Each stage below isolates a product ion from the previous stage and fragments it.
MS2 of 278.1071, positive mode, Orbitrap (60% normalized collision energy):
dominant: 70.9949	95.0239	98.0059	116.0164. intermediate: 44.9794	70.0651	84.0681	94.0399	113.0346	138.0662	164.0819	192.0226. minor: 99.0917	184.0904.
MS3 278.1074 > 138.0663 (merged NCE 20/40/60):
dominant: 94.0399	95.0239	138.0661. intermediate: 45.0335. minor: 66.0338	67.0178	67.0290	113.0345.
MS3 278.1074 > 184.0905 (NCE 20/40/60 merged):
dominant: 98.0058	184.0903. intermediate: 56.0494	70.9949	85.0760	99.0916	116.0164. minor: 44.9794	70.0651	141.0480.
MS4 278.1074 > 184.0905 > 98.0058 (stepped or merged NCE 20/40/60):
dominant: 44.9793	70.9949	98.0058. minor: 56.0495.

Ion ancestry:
C12H16N5OS+ -(C6H8N2S)-> C6H8N3O+
C12H16N5OS+ -(C4H2N2O)-> C8H14N3S+ -(C4H10N2)-> C4H4NS+
1. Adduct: [M+H]+
2. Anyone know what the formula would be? C12H15N5OS
3. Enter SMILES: O=C(c1ccn[nH]1)N1CCN(Cc2cscn2)CC1
